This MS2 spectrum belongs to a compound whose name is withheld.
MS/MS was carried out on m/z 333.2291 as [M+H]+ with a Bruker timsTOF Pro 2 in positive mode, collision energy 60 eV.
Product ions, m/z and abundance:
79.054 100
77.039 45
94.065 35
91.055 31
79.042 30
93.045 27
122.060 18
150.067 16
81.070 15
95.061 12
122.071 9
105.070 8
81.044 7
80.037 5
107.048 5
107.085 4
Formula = C18H28N4O2
Groups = amide
Name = 6-(dimethylamino)-N-{3-ethoxyspiro[3.4]octan-1-yl}-N-methylpyridazine-3-carboxamide
Smiles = CCOC1CC(N(C)C(=O)c2ccc(N(C)C)nn2)C12CCCC2
